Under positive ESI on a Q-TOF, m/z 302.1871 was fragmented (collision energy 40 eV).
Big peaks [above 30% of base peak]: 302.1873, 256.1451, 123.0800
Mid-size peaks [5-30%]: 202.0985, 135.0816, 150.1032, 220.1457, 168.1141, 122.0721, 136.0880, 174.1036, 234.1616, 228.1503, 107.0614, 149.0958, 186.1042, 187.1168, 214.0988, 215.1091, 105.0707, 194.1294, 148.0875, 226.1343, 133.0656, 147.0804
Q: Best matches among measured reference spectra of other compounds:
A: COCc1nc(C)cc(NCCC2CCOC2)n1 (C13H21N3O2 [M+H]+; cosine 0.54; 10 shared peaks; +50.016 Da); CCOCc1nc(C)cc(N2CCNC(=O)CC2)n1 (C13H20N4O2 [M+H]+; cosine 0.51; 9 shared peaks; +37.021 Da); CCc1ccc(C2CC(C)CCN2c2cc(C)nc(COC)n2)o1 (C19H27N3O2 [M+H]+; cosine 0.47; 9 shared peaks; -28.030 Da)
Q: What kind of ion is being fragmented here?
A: [M+H]+
Q: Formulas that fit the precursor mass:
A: C10H23N9S (+0.4 ppm), C17H23N3O2 (+2.6 ppm), C11H25F2N3O4 (-4.9 ppm), C10H20FN9O (+7.8 ppm), C14H27N3O2S (-8.5 ppm); 15 CHNOPSFCl formulas within 10 ppm
Q: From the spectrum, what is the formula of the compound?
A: C17H23N3O2
Q: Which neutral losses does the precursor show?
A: C2H6O (ethanol) to 256.1451
Q: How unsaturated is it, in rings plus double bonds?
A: 8
Q: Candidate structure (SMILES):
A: CCOCc1nc(C)cc(N2CCCCC2c2ccco2)n1
Q: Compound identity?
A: 2-(ethoxymethyl)-4-[2-(furan-2-yl)piperidin-1-yl]-6-methylpyrimidine
